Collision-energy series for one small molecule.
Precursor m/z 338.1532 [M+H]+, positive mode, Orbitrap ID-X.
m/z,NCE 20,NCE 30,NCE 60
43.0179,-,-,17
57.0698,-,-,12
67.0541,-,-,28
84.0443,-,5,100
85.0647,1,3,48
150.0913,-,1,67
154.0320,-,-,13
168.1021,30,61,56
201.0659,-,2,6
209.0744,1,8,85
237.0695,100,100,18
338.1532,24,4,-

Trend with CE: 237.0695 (C11H13N2O2S+) dominant early, 84.0443 (C4H6NO+) dominant late.
What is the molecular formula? C16H23N3O3S
What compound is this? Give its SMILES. CC(C)c1cc(=O)n2c(n1)SCC2CC(=O)NCC1CCCO1
